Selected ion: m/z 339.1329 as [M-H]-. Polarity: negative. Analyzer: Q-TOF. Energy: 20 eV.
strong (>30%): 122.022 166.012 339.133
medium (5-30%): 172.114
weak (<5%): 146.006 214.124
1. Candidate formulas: C17H19F3N2O2 (+0.9 ppm), C19H23ClF2O (-1.1 ppm), C14H28O5S2 (+6.9 ppm), C9H20F4N4O5 (+9.4 ppm); 62 CHNOPSFCl formulas within 10 ppm
2. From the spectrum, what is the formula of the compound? C17H19F3N2O2
3. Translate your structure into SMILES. O=C(CC(=O)N1CC2(CCCC2)c2ccccc21)NCC(F)(F)F
